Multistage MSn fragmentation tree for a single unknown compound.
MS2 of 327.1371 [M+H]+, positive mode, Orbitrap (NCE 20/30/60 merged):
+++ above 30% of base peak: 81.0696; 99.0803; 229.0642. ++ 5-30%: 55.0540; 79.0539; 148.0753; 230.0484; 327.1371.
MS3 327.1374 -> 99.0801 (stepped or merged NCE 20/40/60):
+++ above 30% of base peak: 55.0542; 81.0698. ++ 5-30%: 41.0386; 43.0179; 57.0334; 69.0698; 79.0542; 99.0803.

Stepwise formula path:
C15H23N2O4S+ -(C9H12N2O3S)-> C6H11O+
- MolecularFormula: C15H22N2O4S
- Any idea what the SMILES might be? CN(C)C(=O)c1cccc(S(=O)(=O)NC2CCCOCC2)c1
